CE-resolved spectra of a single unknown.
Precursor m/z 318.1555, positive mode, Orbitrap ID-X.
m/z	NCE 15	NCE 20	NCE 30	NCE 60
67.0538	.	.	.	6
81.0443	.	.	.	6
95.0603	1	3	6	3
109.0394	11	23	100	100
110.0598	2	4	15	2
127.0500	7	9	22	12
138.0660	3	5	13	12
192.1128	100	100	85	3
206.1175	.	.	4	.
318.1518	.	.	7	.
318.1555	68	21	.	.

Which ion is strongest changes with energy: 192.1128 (C10H14N3O+) at the low end, 109.0394 (C5H5N2O+) at the high end.
Q: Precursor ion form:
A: [M+H]+
Q: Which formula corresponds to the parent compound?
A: C15H19N5O3
Q: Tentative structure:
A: COc1cnc(OC2CCN(C(=O)c3cncn3C)CC2)nc1
